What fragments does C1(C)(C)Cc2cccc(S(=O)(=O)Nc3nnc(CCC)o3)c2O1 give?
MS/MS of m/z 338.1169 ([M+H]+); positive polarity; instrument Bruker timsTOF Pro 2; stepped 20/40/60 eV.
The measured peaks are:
91.0546 38 C7H7+
107.0497 6 C7H7O+
111.0557 16 C5H7N2O+
117.0701 12 C9H9+
119.0859 33 C9H11+
128.0823 46 C5H10N3O+
131.0495 14 C9H7O+
132.0574 13
146.0728 13
147.0811 22 C10H11O+
163.0763 7
193.0326 14 C10H9O2S+
211.0430 87 C10H11O3S+
338.1174 100 C15H20N3O4S+
